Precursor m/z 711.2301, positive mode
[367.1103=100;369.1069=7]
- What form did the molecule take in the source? [2M+Na]+
- Assigned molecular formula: C15H21FN2O4S
- What's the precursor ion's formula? C30H42F2N4NaO8S2+
- Instrument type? Bruker timsTOF Pro 2
- Collision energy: stepped 20/40/60 eV
- Collision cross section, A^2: 254.0
